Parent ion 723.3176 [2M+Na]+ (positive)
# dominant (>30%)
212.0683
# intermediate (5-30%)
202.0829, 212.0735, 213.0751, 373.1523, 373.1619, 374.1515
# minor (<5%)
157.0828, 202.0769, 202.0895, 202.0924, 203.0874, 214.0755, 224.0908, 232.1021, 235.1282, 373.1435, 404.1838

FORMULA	C21H22N2O3
FRAGMENTS	373.1523 C21H22N2NaO3+, 212.0683 C11H11NNaO2+
NAME	2-[2-(4-methyl-1H-indol-3-yl)-N-[(2-methylphenyl)methyl]acetamido]acetic acid
SMILES	Cc1ccccc1CN(CC(=O)O)C(=O)Cc1c[nH]c2cccc(C)c12
INSTRUMENT	Bruker timsTOF Pro 2
COLLISION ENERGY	60 eV
CCS	259.8
